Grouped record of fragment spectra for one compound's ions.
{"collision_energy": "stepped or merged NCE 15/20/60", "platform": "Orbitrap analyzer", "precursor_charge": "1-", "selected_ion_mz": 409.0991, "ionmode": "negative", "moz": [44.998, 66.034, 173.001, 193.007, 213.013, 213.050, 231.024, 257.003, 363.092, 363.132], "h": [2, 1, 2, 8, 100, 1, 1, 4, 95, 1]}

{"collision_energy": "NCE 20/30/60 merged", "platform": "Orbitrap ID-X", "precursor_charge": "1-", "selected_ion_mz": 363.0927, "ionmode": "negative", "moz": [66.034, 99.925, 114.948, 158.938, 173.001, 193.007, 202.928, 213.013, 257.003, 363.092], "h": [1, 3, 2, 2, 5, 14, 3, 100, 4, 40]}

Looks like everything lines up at 364.1009 from 409.0991 as [M+HCOO]-, 364.1000 from 363.0927 as [M-H]- neutral.
Q: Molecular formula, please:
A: C16H14F6N2O
Q: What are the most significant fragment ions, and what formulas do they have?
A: from the [M-H]- precursor, 213.013 C8H3F6-, 193.007 C8H2F5-, 173.001 C8HF4-
Q: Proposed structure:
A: O=C(NCCCn1cccc1)c1cc(C(F)(F)F)cc(C(F)(F)F)c1
